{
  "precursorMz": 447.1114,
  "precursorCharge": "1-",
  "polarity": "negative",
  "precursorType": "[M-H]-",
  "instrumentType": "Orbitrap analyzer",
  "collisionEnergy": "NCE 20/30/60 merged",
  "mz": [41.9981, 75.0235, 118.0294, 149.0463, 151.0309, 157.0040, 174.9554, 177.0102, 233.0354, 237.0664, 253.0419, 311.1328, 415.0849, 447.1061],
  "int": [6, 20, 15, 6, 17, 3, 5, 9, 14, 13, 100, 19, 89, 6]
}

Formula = C23H17FN4O5
Smiles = COC(=O)Nc1cc(NC(=O)c2ccc3c(=O)n(-c4ccccc4)c(=O)[nH]c3c2)ccc1F
